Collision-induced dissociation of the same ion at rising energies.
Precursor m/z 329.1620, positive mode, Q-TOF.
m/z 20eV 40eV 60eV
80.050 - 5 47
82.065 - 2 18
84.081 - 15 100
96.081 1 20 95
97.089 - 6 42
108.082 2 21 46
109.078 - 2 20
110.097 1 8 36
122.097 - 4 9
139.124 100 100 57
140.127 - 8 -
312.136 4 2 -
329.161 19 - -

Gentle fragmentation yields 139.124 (C8H15N2+) as the main ion, while stronger fragmentation makes 84.081 (C5H10N+) the main ion.
Adduct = [M+H]+
Fragments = 139.124 C8H15N2+; 110.097 C7H12N+; 109.078 C6H9N2+; 108.082 C7H10N+; 97.089 C6H11N+; 96.081 C6H10N+; 84.081 C5H10N+; 82.065 C5H8N+
Formula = C17H20N4O3
Smiles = c1cc2c(cc1-c1noc(CN3CCCC34CCNC4)n1)OCO2
